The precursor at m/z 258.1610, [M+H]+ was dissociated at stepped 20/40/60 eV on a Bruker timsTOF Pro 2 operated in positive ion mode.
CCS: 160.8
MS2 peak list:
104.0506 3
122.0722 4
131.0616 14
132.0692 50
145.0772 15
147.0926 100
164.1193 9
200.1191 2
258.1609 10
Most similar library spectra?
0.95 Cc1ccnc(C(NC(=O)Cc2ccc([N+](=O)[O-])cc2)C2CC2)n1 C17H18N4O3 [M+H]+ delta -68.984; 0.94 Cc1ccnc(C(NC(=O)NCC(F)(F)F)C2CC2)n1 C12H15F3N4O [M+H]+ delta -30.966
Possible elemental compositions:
C7H21ClFN7 (+2.4 ppm), C15H19N3O (+3.5 ppm), C9H21F2N3O3 (-5.3 ppm), C8H16FN9 (+9.5 ppm), C12H23N3OS (-9.6 ppm); 9 CHNOPSFCl formulas within 10 ppm
Elemental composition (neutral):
C15H19N3O
Product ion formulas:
164.1193 C9H14N3+, 147.0926 C9H11N2+, 145.0772 C9H9N2+, 132.0692 C8H8N2+, 131.0616 C8H7N2+, 122.0722 C6H8N3+
Translate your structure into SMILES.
Cc1ccnc(C(NC(=O)C2CC=CC2)C2CC2)n1
